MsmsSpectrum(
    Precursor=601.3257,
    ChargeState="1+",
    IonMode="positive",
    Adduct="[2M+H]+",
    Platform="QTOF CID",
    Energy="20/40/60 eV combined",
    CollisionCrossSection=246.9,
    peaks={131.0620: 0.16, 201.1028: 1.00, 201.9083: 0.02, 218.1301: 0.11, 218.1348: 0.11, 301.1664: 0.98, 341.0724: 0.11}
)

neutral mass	300.1586
formula	C16H20N4O2
precursor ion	C32H41N8O4+
groups	urea; benzene ring
smiles	CCCc1nc(C(NC(=O)NC2CC2)c2ccccc2)no1
